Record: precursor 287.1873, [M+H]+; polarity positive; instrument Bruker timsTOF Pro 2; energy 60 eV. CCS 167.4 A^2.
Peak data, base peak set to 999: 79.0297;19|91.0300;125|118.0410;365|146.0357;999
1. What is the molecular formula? C16H22N4O
2. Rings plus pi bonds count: 8
3. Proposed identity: N-cyclooctyl-N-methylpyrazolo[1,5-a]pyrimidine-3-carboxamide
4. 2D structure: CN(C(=O)c1cnn2cccnc12)C1CCCCCCC1
